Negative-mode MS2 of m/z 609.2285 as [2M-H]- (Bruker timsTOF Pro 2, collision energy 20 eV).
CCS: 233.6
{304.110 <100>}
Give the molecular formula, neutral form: C15H16FN3O3.
